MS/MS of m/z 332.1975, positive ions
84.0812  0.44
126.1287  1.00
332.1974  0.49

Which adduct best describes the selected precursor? [M+H]+
neutral_monoisotopic_mass: 331.1896
Formula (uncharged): C18H25N3O3
Give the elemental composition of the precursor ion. C18H26N3O3+
Can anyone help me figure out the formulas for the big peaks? 126.1287 C8H16N+; 84.0812 C5H10N+
Deduced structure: C1(C(=O)Nc2ccc3c(c2)NC(=O)C(C)O3)CCCCN1C(C)C
Which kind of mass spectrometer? Bruker timsTOF Pro 2
CE: 20/40/60 eV combined
CCS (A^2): 189.6
